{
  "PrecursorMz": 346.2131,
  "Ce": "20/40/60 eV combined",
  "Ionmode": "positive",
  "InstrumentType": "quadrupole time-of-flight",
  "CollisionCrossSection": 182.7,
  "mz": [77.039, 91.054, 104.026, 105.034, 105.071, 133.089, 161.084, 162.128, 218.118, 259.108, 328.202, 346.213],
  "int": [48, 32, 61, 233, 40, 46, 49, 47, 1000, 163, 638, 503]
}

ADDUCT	[M+H]+
FORMULA	C19H27N3O3
GROUPS	amide; lactam; benzene ring
SMILES	CCN(CCC)C(=O)c1ccc(C(=O)NCC2CCCC(=O)N2)cc1
